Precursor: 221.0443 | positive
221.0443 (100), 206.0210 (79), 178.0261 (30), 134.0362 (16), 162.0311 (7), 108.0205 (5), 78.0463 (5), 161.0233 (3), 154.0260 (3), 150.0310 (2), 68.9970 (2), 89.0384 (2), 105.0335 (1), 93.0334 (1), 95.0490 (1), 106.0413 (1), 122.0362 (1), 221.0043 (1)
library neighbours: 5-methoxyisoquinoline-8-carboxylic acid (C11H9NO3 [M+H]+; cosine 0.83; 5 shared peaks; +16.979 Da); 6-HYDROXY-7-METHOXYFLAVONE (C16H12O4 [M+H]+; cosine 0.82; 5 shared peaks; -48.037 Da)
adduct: [M+H]+
neutral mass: 220.0372
formula: C11H8O5
rdbe: 8
name: 5-METHOXY-4-OXO-4H-CHROMENE-2-CARBOXYLIC ACID
smiles: COc1cccc2oc(C(=O)O)cc(=O)c12
instrument: Orbitrap ID-X
collision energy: NCE 20/45/60 merged
